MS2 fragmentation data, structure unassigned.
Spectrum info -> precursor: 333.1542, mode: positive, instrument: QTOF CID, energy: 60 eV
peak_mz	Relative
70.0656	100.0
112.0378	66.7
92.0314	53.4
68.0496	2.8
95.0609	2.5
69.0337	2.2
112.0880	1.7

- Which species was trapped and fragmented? [M+H]+
- Formula: C14H19F3N4O2
- Structure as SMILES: FC(F)(F)CNCCC(=O)N1CCCC1c1noc(C2CC2)n1
